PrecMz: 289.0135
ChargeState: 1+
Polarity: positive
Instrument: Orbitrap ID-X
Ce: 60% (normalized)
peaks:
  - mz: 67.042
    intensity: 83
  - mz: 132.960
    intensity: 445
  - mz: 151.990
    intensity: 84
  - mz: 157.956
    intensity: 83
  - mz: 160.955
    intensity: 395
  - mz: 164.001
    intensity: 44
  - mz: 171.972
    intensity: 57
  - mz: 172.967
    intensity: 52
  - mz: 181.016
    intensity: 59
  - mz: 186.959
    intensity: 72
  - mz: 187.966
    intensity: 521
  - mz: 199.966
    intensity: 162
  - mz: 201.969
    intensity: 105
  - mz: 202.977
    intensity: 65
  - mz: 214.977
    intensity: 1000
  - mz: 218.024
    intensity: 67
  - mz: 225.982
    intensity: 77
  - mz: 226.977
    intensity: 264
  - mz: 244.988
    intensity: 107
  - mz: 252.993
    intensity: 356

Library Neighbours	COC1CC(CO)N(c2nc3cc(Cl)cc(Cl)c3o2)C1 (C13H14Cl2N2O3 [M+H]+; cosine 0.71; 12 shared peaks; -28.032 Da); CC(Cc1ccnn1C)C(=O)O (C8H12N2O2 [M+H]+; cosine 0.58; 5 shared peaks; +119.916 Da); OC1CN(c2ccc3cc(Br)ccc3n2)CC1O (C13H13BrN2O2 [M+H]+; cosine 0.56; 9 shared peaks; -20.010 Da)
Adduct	[M+H]+
Formula	C11H10Cl2N2O3
Precursor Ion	C11H11Cl2N2O3+
Neutral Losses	H4O2 (two waters) to 252.993
Smiles	OC1CN(c2nc3cc(Cl)cc(Cl)c3o2)CC1O
Name	1-(5,7-dichloro-1,3-benzoxazol-2-yl)pyrrolidine-3,4-diol
